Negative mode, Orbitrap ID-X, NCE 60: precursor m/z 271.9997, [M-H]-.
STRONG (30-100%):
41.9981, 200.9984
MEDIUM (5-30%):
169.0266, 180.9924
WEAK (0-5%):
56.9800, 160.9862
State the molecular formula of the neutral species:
C11H6F3NO2S
Best-matching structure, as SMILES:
c1ccc(C(F)(F)F)cc1C=C1SC(=O)NC1=O
What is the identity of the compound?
TCS-PIM-1-4a
